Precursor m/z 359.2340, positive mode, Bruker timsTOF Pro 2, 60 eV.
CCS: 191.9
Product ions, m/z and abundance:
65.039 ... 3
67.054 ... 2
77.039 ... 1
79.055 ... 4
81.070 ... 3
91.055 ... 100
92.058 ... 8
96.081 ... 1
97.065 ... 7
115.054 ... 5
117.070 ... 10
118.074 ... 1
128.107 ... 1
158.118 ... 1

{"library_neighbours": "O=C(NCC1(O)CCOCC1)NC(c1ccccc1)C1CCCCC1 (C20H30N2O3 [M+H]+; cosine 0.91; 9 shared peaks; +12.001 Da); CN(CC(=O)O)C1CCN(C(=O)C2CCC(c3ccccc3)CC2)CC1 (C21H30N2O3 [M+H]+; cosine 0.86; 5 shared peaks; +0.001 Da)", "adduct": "[M+H]+", "candidate_formulas": "C12H32FN6O3P (+2.7 ppm), C21H30N2O3 (+3.0 ppm), C19H27FN6 (-3.9 ppm); 28 CHNOPSFCl formulas within 10 ppm", "formula": "C21H30N2O3", "fragments": "117.070 C9H9+; 115.054 C9H7+; 97.065 C6H9O+; 91.055 C7H7+; 79.055 C6H7+", "smiles": "C12(CCOCC1)CN(C(=O)NC(CC1CCC1)c1ccccc1)CCO2"}
